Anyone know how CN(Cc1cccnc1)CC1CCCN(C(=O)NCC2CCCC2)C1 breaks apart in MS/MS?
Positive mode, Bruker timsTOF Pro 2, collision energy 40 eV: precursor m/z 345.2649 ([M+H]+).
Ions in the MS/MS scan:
S (above 30% of base peak):
92.0498 [C6H6N+]	94.0656 [C6H8N+]	98.0968 [C6H12N+]	135.0920 [C8H11N2+]	187.1239 [C12H15N2+]
M (5-30%):
84.0811 [C5H10N+]	96.0812 [C6H10N+]	127.1237 [C7H15N2+]	153.1028 [C8H13N2O+]	189.1393 [C12H17N2+]	220.1809 [C13H22N3+]	223.1814 [C13H23N2O+]	246.1605 [C14H20N3O+]
W (below 5%):
123.0920 [C7H11N2+]	124.0763 [C7H10NO+]	137.1083 [C8H13N2+]
Ion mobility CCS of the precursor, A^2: 187.0
